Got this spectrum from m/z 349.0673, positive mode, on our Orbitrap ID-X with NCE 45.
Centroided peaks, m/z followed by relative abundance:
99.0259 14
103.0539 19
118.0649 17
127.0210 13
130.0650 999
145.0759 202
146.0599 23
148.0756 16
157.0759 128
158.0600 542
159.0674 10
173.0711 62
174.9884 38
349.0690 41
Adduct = [M+H]+
Formula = C16H16N2O3S2
Smiles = n1cccc(CNS(=O)(=O)c2ccc(CC)s2)c1-c1ccco1
